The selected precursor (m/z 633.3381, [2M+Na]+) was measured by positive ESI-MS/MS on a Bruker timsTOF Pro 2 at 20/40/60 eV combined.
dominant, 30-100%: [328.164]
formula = C16H23N3O3
